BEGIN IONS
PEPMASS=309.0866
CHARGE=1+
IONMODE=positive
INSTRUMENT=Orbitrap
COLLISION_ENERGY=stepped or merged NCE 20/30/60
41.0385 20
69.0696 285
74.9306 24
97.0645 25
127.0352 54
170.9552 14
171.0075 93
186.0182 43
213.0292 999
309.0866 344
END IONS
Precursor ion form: [M+H]+. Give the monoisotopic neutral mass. 308.0795. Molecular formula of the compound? C15H14F2N2OS. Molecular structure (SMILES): O=C(Nc1nc(-c2ccc(F)cc2F)cs1)C1CCCC1.
